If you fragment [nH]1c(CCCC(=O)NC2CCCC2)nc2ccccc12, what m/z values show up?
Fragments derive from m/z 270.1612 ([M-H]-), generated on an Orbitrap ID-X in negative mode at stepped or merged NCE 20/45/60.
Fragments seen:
strong (over 30%):
131.061 [C8H7N2-] / 143.061 [C9H7N2-] / 270.161 [C16H20N3O-]
medium (5 to 30%):
130.053 [C8H6N2-] / 185.072 [C11H9N2O-]
weak (up to 5%):
58.029 [C2H4NO-] / 126.092 [C7H12NO-] / 157.077 [C10H9N2-]
